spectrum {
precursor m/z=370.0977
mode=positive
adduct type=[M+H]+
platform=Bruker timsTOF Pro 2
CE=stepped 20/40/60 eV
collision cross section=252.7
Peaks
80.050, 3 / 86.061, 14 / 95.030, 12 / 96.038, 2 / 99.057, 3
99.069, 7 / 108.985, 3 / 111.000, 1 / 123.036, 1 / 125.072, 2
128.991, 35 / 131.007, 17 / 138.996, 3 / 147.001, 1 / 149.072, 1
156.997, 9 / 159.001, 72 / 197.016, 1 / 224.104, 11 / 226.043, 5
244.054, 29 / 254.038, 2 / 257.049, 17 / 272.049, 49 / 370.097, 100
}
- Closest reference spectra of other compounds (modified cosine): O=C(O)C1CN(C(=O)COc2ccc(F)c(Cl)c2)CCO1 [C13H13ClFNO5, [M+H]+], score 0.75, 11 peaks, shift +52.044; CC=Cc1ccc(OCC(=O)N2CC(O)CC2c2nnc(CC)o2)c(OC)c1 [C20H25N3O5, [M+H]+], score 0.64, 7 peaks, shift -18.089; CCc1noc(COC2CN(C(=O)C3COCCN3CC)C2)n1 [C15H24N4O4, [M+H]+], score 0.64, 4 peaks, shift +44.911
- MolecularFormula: C16H17ClFN3O4
- Identify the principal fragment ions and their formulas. 272.049 C12H12ClFNO3+, 244.054 C11H12ClFNO2+, 159.001 C7H5ClFO+, 131.007 C6H5ClF+, 128.991 C6H3ClF+, 99.069 C5H9NO+, 95.030 C6H4F+, 86.061 C4H8NO+
- Identify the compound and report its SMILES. CCc1nnc(C2CC(O)CN2C(=O)COc2ccc(F)c(Cl)c2)o1
